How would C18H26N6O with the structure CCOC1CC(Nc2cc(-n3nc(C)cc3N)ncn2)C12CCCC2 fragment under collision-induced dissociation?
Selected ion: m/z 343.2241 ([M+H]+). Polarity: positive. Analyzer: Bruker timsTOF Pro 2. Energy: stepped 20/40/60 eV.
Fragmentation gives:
s above 30% of base peak: [343.225 [C18H27N6O+]]
m 5-30%: [217.120 [C10H13N6+]; 191.104 [C8H11N6+]; 98.071 [C4H8N3+]; 79.054 [C6H7+]; 77.039 [C6H5+]]
w below 5%: [297.182 [C16H21N6+]; 271.167 [C14H19N6+]; 203.104 [C9H11N6+]; 147.067; 135.067; 110.060 [C6H8NO+]; 107.086 [C8H11+]; 91.055 [C7H7+]; 81.070 [C6H9+]]
Ion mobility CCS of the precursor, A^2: 189.1
